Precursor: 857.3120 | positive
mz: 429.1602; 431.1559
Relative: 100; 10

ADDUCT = [2M+H]+
FORMULA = C21H24N4O4S
INSTRUMENT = Bruker timsTOF Pro 2
COLLISION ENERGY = 40 eV
CCS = 276.1
